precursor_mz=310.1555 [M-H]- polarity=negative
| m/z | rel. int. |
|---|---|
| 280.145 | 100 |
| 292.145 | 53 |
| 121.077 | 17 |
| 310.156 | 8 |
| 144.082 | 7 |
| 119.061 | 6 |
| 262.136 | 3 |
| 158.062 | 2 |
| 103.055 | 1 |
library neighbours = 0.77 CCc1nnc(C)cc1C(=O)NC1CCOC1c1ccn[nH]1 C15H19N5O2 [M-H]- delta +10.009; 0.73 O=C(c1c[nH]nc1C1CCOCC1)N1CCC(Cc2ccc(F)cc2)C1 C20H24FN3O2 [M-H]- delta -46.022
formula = C18H21N3O2
fragments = 292.145 C18H18N3O-, 280.145 C17H18N3O-, 262.136 C17H16N3-, 144.082 C10H10N-, 121.077 C7H9N2-, 119.061 C7H7N2-
rdbe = 10
smiles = O=C(c1[nH]nc2c1CCCC2)N1CCc2ccccc2C1CO
instrument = Bruker timsTOF Pro 2
collision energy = 20/40/60 eV combined
ccs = 190.3
